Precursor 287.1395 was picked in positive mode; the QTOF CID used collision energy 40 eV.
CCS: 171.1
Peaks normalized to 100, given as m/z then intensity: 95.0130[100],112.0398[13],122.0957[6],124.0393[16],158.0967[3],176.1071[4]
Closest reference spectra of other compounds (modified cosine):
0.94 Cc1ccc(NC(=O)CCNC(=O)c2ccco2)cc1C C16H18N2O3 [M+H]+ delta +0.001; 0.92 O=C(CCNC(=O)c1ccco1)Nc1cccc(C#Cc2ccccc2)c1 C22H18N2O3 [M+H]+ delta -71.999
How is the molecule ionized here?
[M+H]+
What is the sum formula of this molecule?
C16H18N2O3
MS2 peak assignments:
176.1071 C11H14NO+; 124.0393 C6H6NO2+; 122.0957 C8H12N+; 112.0398 C5H6NO2+; 95.0130 C5H3O2+
Which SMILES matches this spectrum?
CCc1cccc(NC(=O)CCNC(=O)c2ccco2)c1
